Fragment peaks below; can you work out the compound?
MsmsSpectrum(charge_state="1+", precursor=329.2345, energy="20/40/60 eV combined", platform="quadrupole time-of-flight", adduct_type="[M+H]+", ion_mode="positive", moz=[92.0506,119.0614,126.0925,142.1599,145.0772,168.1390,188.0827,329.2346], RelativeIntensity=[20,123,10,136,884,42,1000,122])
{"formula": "C19H28N4O", "smiles": "Cc1ccc2nc(CNC(=O)N3CCCC3CC(C)(C)C)cn2c1", "name": "2-(2,2-dimethylpropyl)-N-({6-methylimidazo[1,2-a]pyridin-2-yl}methyl)pyrrolidine-1-carboxamide"}
